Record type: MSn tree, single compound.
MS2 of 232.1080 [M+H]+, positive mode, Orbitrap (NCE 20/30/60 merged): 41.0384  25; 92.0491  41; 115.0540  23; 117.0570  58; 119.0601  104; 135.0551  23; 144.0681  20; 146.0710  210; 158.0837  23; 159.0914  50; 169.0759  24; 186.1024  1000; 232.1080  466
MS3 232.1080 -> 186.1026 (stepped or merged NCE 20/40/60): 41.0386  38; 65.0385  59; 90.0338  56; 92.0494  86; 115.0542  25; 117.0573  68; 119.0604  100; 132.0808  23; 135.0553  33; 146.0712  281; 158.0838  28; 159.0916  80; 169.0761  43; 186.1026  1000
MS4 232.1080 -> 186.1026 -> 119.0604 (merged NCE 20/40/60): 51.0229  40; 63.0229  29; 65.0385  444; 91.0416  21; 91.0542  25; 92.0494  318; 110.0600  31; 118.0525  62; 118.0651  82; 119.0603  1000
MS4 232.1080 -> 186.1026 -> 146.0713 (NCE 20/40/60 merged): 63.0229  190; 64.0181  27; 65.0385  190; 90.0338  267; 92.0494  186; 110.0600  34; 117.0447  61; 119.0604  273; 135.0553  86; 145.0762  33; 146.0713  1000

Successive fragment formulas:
C12H14N3O2+ -(CH2O2)-> C11H12N3+ -(C3H4)-> C8H8N3+
Formula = C12H13N3O2
Smiles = c1(C)cnc2c(c1)c(C1CC1)nn2CC(=O)O
